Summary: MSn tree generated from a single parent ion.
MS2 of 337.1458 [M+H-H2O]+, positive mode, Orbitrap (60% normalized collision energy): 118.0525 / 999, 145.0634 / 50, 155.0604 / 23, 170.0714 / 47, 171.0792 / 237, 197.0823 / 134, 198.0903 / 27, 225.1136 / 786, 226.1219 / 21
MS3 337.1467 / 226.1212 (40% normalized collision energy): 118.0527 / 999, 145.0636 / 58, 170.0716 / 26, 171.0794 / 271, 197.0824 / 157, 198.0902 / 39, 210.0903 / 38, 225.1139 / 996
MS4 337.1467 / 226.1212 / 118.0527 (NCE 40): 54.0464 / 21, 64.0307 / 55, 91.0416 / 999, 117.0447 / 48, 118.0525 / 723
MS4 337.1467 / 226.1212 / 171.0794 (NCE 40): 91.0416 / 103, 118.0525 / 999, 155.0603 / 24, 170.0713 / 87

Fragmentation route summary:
C19H18FN4O+, minus C6H4FO gives C13H14N4+, minus C3H5N gives C10H9N3+
formula: C19H19FN4O2
smiles: CCc1nc(-c2ccccc2NC(=O)C(C)Oc2ccccc2F)n[nH]1
